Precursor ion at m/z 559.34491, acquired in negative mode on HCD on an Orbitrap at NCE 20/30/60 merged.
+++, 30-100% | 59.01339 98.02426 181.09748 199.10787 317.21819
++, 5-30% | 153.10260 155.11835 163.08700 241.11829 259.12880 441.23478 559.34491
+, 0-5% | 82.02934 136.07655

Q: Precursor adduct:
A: [M-H]-
Q: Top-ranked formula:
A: C25H48N6O8
Q: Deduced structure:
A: CC(=O)N(O)CCCCCNC(=O)CCC(=O)N(O)CCCCCNC(=O)CCC(=O)N(O)CCCCCN
Q: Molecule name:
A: deferoxamine
Q: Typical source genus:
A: Streptomyces
